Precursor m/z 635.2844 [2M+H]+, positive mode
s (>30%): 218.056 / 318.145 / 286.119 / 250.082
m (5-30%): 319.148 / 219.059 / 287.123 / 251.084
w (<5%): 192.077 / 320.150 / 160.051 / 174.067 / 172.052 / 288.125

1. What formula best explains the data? C16H19N3O4
2. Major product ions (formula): 318.145 C16H20N3O4+, 286.119 C15H16N3O3+, 218.056 C10H8N3O3+
3. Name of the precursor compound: methyl 5-[2-(cyclopentyloxy)acetamido]-1H-indazole-3-carboxylate
4. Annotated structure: O(CC(=O)Nc1ccc2[nH]nc(C(=O)OC)c2c1)C1CCCC1
5. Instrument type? Bruker timsTOF Pro 2
6. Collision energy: stepped 20/40/60 eV
7. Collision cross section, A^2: 277.4
